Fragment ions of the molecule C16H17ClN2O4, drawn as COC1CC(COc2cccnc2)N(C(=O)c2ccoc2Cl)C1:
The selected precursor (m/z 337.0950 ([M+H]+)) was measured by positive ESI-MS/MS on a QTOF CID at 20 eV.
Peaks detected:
#MZ;int
82.0317;53
131.9836;126
164.0739;53
242.0610;1000
261.1189;66
